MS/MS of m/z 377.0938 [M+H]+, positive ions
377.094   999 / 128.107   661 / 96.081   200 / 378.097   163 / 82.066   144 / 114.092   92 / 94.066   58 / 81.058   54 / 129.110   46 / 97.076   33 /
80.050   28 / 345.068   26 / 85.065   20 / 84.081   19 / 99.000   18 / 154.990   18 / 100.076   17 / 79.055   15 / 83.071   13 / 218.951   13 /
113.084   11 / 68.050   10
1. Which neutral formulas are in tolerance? C13H15ClF2N6O3 (+0.8 ppm), C15H21ClN2O5S (+1.5 ppm), C15H14FN6O3P (+4.3 ppm), C11H17ClN8O3S (+8.6 ppm), C15H20O9S (+9.9 ppm); 165 CHNOPSFCl formulas within 10 ppm
2. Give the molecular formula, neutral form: C15H21ClN2O5S
3. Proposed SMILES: c1(Cl)cc(C(=O)O)ccc1S(=O)(=O)N(C)CC1CC(OC)CN1C
4. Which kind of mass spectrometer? Bruker timsTOF Pro 2
5. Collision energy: 20/40/60 eV combined
6. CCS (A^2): 180.8
